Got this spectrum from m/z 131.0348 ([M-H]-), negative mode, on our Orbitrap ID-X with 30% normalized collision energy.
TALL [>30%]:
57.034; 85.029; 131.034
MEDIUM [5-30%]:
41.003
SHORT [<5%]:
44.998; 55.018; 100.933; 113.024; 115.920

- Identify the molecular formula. C5H8O4
- Suggested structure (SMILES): O=C(O)C1(O)CCOC1
